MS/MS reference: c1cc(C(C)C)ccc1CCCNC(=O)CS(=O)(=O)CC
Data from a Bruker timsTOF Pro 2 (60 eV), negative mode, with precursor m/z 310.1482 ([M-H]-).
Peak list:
strong (>30%): 63.9633 [O2S-] 78.9865 [CH3O2S-]
medium (5-30%): 77.9791 [CH2O2S-]
weak (<5%): 107.0165 [C3H7O2S-]
Collision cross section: 186.3
